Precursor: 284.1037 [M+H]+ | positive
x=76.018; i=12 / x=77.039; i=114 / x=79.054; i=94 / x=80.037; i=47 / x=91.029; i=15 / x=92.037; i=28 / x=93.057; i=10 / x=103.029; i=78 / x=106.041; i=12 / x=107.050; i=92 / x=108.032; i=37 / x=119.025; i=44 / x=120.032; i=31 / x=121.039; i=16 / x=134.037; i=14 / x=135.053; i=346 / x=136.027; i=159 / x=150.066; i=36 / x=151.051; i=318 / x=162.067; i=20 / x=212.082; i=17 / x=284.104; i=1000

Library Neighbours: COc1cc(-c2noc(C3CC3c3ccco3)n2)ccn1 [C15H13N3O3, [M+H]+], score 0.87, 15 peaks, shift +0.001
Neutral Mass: 283.0957
Formula: C15H13N3O3
Fragments: 108.032 C5H4N2O+; 107.050 C7H7O+; 80.037 C4H4N2+; 79.054 C6H7+; 77.039 C6H5+
Groups: methoxy, pyridine, furan
Smiles: COc1ccc(-c2noc(C3CC3c3ccco3)n2)cn1
Instrument: Bruker timsTOF Pro 2
Collision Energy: stepped 20/40/60 eV
Ccs: 170.2
